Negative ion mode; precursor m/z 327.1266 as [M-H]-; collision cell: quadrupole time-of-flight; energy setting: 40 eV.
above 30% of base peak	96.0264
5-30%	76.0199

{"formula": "C17H17FN4O2", "fragments": "96.0264 C5H3FN-", "smiles": "CN1C(=O)CC(CNC(=O)c2ccncc2F)C1c1ccncc1"}
